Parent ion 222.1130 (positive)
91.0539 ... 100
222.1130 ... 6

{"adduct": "[M+H]+", "neutral_mass": "221.1052", "formula": "C12H15NO3", "fragments": "91.0539 C7H7+", "rdbe": "6", "smiles": "c1cccc(COC(=O)CCC(=O)CN)c1", "name": "benzyl 5-amino-4-oxopentanoate", "instrument": "Orbitrap ID-X", "collision_energy": "20% (normalized)"}
